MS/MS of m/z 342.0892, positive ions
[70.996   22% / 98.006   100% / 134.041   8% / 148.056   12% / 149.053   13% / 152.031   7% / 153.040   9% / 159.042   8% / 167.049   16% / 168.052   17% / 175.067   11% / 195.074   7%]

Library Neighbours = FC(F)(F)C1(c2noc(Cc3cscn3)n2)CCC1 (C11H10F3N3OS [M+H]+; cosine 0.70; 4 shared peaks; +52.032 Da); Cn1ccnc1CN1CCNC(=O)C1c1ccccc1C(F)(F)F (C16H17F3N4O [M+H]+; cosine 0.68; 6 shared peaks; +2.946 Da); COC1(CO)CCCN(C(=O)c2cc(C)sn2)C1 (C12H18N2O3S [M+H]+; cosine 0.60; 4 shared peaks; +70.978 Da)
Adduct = [M+H]+
Formula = C15H14F3N3OS
Fragments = 159.042 C8H6F3+, 152.031 C8H4F2N+, 98.006 C4H4NS+
Smiles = C(F)(F)(F)c1ccccc1C1C(=O)NCCN1Cc1cscn1
Name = 4-[(1,3-thiazol-4-yl)methyl]-3-[2-(trifluoromethyl)phenyl]piperazin-2-one
Instrument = Bruker timsTOF Pro 2
Collision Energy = 60 eV
Ccs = 168.1
